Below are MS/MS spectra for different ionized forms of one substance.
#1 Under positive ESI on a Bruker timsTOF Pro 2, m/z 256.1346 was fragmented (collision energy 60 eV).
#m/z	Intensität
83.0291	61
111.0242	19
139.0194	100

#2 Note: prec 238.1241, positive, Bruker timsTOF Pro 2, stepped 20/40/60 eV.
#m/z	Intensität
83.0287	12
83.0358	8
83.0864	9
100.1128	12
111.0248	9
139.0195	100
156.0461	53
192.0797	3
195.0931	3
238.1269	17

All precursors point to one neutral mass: 255.1273 from 256.1346 as [M+H]+; 255.1274 from 238.1241 as [M+H-H2O]+.
{"formula": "C13H18FNO3", "fragments": "from the [M+H-H2O]+ precursor, 156.0461 C7H7FNO2+; 139.0195 C7H4FO2+; 100.1128 C6H14N+; 83.0864 C6H11+; 83.0287 C5H4F+", "name": "2-fluoro-6-hydroxy-N-(3-hydroxy-4-methylpentyl)benzamide", "smiles": "CC(C)C(O)CCNC(=O)c1c(O)cccc1F"}
